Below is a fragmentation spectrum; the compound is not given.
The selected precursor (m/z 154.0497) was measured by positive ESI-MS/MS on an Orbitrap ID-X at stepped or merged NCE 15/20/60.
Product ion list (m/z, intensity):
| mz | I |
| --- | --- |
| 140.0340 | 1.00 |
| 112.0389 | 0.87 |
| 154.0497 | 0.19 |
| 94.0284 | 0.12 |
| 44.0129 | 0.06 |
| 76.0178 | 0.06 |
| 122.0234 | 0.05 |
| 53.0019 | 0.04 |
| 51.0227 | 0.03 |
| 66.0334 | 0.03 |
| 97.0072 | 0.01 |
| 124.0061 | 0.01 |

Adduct [M+H]+ -> M = 154.0497 - 1.0073 = 153.0424 Da
Within 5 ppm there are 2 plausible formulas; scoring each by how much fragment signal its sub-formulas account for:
C5H9F2NS +0.3 ppm, 44%
C7H7NO3 -1.1 ppm, 99%
Unlike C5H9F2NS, C7H7NO3 can explain m/z 112.0389, namely as C5H6NO2+.
The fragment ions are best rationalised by C7H7NO3 (delta -1.1 ppm, RDBE 5).
Explaining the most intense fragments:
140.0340 C6H6NO3+, loss of CH2
122.0234 C6H4NO2+, loss of methanol (CH4O)
112.0389 C5H6NO2+, loss of C2H2O
94.0284 C5H4NO+, loss of C2H4O2
76.0178 C5H2N+, loss of C2H6O3
Correct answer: COC(=O)c1ccc(O)cn1 with formula C7H7NO3
